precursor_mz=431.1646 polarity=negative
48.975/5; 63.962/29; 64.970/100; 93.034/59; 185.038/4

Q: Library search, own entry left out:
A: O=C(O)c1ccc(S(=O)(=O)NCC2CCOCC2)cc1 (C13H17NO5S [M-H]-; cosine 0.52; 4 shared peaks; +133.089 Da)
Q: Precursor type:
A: [M-H]-
Q: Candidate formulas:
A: C22H28N2O5S (0.0 ppm), C11H24F3N10O3P (-0.9 ppm), C13H27F2N6O6P (+4.9 ppm); 90 CHNOPSFCl formulas within 5 ppm
Q: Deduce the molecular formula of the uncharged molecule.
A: C22H28N2O5S
Q: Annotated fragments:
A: 93.034 C6H5O-, 64.970 HO2S-, 63.962 O2S-
Q: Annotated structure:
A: COc1ccc(CCS(=O)(=O)NCC2CCN(C(=O)Oc3ccccc3)CC2)cc1
Q: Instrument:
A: Orbitrap ID-X
Q: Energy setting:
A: NCE 60%
